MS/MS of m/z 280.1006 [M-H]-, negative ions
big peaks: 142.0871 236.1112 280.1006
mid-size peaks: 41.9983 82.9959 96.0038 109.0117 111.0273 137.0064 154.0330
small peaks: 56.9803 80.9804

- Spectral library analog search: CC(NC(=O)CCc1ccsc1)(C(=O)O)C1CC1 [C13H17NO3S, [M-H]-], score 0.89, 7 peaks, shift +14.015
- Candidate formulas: C14H19NO3S (-2.4 ppm), C7H16FN7O2S (+3.0 ppm), C12H13F2N5O (-3.3 ppm), C7H19N7OS2 (-4.9 ppm); 9 CHNOPSFCl formulas within 5 ppm
- Assigned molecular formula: C14H19NO3S
- Which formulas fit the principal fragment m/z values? 236.1112 C13H18NOS-; 142.0871 C7H12NO2-; 109.0117 C6H5S-
- Do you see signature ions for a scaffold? 41.9983 = cyanate
- Proposed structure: O=C(O)CC1CCN(C(=O)CCc2ccsc2)CC1
- Which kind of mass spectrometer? Orbitrap ID-X, MSn scans merged into one pseudo-MS2
- Which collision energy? NCE 20/30/40/60 merged
